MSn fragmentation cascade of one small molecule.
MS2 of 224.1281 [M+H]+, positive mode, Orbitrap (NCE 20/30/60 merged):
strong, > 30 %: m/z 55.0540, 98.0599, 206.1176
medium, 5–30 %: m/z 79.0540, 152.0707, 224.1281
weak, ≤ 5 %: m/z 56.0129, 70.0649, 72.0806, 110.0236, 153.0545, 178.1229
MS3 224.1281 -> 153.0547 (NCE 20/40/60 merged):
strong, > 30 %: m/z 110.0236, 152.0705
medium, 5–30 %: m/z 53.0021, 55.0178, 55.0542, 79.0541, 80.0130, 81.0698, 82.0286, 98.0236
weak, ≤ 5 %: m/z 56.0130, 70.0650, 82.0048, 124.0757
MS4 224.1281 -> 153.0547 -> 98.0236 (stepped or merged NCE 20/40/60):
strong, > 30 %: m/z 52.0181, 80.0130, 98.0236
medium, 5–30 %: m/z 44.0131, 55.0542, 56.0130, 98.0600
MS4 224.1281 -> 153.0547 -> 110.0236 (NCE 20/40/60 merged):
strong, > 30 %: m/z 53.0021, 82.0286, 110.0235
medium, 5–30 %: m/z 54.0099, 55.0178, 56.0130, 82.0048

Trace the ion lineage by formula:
C12H18NO3+ -(C4H9N)-> C8H9O3+
Molecular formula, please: C12H17NO3. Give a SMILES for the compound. O=C(O)C1CC=CCC1C(=O)N1CCCC1.
